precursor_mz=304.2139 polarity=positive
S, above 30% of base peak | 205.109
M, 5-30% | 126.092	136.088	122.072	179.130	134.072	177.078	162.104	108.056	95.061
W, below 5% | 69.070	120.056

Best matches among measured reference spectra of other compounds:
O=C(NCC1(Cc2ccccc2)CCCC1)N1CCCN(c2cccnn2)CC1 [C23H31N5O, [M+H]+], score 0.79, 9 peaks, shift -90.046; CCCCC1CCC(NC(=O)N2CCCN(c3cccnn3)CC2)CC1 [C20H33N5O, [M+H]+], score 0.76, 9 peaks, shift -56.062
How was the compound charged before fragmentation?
[M+H]+
Formula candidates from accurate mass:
C13H26FN5O2 (-1.4 ppm), C16H25N5O (+2.4 ppm), C14H30N3O2P (-3.1 ppm), C15H30ClN3O (-3.7 ppm); 8 CHNOPSFCl formulas within 10 ppm
Suggest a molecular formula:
C16H25N5O
Name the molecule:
N-cyclopentyl-N-methyl-4-(pyridazin-3-yl)-1,4-diazepane-1-carboxamide
Can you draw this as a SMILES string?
CN(C(=O)N1CCCN(c2cccnn2)CC1)C1CCCC1
Instrument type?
Bruker timsTOF Pro 2
CE:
40 eV
Collision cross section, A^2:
169.5
